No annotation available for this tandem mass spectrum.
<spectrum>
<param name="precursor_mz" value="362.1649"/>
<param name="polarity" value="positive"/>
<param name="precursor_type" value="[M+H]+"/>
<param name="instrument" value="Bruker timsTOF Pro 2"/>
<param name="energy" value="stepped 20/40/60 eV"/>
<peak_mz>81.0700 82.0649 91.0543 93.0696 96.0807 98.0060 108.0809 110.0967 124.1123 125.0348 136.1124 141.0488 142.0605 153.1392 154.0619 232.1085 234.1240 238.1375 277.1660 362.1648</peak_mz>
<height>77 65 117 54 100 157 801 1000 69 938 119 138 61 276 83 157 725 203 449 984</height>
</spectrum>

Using [M+H]+, the arithmetic 362.1649 - 1.0073 gives 361.1576 Da for M.
At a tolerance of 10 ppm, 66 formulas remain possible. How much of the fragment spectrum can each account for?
C17H23N5O2S +1.0 ppm, 100%
C14H24FN5O3S -2.1 ppm, 97%
C15H28N3O3PS -3.5 ppm, 89%
C14H21F2N5O4 +4.1 ppm, 94%
C19H24ClN3O2 +5.3 ppm, 87%
Preferred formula C17H23N5O2S -- +1.0 ppm, RDBE 9, strongest fragment support.
Given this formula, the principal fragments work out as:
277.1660 C14H21N4O2+, loss of C3H3NS
238.1375 C12H20N3S+, loss of C5H4N2O2
234.1240 C12H16N3O2+, loss of C5H8N2S
153.1392 C9H17N2+, loss of C8H7N3O2S
125.0348 C5H5N2O2+, loss of C12H19N3S
110.0967 C7H12N+, loss of C10H12N4O2S
108.0809 C7H10N+, loss of C10H14N4O2S
Interpreted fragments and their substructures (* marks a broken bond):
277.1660 *CN(C)C1CC12CCN(C(=O)c1[nH]nc(C)c1O)CC2
238.1375 *N1CCC2(CC1)CC2N(C)Cc1nccs1
234.1240 *C1CC12CCN(C(=O)c1[nH]nc(C)c1O)CC2
153.1392 *CN(C)C1CC12CCN(*)CC2
Structure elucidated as Cc1n[nH]c(C(=O)N2CCC3(CC2)CC3N(C)Cc2nccs2)c1O; its formula is C17H23N5O2S.
